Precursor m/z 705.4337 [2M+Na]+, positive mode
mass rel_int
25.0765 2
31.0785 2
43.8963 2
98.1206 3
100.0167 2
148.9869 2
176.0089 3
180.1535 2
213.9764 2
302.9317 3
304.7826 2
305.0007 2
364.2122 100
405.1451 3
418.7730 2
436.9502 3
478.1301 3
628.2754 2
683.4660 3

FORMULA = C19H27N5O
GROUPS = amide; pyrrolidine
SMILES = Cc1cc(C)c(C(=O)N2CC(c3nc(C(C)C)n[nH]3)C(C3CC3)C2)[nH]1
INSTRUMENT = Bruker timsTOF Pro 2
COLLISION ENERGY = stepped 20/40/60 eV
CCS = 260.9
